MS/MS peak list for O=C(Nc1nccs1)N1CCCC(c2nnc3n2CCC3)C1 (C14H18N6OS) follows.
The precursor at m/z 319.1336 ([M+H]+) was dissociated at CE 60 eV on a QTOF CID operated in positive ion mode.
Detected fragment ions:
70.066 39 C4H8N+
99.986 60
122.072 103 C6H8N3+
123.079 138
124.087 166 C6H10N3+
126.996 534 C4H3N2OS+
136.087 547 C7H10N3+
148.088 22 C8H10N3+
150.103 39 C8H12N3+
162.103 28 C9H12N3+
164.119 999 C9H14N3+
176.119 51 C10H14N3+
193.145 50 C10H17N4+
CCS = 172.1
